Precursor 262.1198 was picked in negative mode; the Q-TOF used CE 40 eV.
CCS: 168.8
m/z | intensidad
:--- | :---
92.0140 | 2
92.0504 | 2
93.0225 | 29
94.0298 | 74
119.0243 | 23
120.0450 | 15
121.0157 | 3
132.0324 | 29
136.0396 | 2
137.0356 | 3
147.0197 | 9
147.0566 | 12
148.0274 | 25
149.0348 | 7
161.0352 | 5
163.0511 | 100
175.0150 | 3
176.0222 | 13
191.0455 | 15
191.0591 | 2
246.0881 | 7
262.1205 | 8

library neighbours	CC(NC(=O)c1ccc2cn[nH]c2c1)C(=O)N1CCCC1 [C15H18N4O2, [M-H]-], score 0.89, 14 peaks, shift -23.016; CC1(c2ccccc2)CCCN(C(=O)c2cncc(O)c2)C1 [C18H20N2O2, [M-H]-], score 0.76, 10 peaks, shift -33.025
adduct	[M-H]-
formula	C13H17N3O3
fragments	191.0455 C9H7N2O3-, 176.0222 C8H4N2O3-, 163.0511 C8H7N2O2-, 148.0274 C7H4N2O2-, 132.0324 C7H4N2O-, 119.0243 C6H3N2O-, 94.0298 C5H4NO-, 93.0225 C5H3NO-
groups	amide, pyridine, pyrrolidine
name	5-hydroxy-N-[(2S)-1-oxo-1-(pyrrolidin-1-yl)propan-2-yl]pyridine-3-carboxamide
smiles	CC(NC(=O)c1cncc(O)c1)C(=O)N1CCCC1
